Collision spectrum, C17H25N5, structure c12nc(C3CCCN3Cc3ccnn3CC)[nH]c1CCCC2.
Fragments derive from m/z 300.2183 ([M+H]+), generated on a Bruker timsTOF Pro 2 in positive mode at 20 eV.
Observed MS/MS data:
intense (over 30%)	123.093 / 178.135 / 300.219
moderate (5 to 30%)	109.077 / 175.124 / 231.161
faint (up to 5%)	163.124 / 204.150
CCS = 168.4
